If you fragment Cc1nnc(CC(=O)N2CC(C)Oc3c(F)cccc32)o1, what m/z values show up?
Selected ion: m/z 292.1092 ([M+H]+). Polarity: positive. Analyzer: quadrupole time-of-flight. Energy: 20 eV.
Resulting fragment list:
Strong [>30%]: m/z 125.0352 168.0824 194.0616 292.1098
Medium [5-30%]: m/z 97.0405 274.0997
Weak [<5%]: m/z 166.0665 167.0747
CCS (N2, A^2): 166.9
